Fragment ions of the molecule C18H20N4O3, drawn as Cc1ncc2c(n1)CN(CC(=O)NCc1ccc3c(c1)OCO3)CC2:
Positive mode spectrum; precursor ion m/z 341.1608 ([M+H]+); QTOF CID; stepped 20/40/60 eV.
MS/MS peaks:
strong (>30%): 135.045 [C8H7O2+] 162.103 [C9H12N3+]
medium (5-30%): 341.161 [C18H21N4O3+] 77.040 [C6H5+]
weak (<5%): 149.096 105.034 [C7H5O+] 148.088 [C8H10N3+] 133.077 [C8H9N2+]
CCS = 190.4
